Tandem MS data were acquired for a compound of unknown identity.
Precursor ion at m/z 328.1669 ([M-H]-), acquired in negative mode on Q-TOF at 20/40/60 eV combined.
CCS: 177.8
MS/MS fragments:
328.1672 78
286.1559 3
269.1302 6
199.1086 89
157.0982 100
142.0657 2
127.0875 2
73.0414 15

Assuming [M-H]-, what neutral mass results? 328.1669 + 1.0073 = 329.1742 Da.
Accurate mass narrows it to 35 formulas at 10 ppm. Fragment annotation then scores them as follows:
C18H23N3O3 +0.7 ppm, 100%
C11H23N9OS -1.4 ppm, 100%
C12H24N7O2P +3.8 ppm, 100%
Result: C18H23N3O3 (+0.7 ppm, RDBE 9). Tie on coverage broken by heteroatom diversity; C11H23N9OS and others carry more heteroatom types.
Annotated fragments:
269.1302 C16H17N2O2-, loss of C2H5NO
199.1086 C9H15N2O3-, loss of C9H7N
157.0982 C7H13N2O2-, loss of C11H9NO
Q: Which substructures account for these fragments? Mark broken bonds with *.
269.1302 *C(Cc1c[nH]c2ccccc12)C(=O)NCC1CCOC1
199.1086 *C(NC(C)=O)C(=O)NCC1CCOC1
157.0982 *NC(*)C(=O)NCC1CCOC1
The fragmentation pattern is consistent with CC(=O)NC(Cc1c[nH]c2ccccc12)C(=O)NCC1CCOC1, formula C18H23N3O3.
This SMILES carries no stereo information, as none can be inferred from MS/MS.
